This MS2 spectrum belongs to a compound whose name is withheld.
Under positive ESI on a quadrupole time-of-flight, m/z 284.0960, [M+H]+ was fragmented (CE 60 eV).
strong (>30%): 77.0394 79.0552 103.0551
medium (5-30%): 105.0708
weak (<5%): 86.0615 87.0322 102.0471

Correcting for [M+H]+, the parent compound comes out at 284.0960 - 1.0073 = 283.0887 Da.
formula_candidates=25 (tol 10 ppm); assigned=C13H17NO4S; error=+3.2 ppm; rdbe=6
Main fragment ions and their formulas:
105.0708 C8H9+, loss of C5H9NO4S
103.0551 C8H7+, loss of C5H11NO4S
79.0552 C6H7+, loss of C7H11NO4S
77.0394 C6H5+, loss of C7H13NO4S; phenyl
Structure: CCc1cccc(S(=O)(=O)N2CCC(C(=O)O)C2)c1 (C13H17NO4S).
Exact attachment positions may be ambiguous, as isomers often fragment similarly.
